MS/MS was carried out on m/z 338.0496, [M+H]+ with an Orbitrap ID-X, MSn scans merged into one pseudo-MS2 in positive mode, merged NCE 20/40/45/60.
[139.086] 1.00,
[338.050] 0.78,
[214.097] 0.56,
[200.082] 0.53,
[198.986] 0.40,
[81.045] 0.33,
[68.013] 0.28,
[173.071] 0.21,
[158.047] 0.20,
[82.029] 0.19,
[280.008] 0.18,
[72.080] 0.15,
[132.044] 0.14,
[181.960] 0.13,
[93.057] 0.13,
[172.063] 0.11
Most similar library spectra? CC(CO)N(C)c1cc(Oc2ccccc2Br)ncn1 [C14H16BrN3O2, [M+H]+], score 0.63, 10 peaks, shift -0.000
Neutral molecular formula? C14H16BrN3O2
Write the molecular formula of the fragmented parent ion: C14H17BrN3O2+
Substructures: alcohol; benzene ring; pyrimidine; aryl bromide
Structure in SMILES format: CC(O)CN(C)c1cc(Oc2ccccc2Br)ncn1
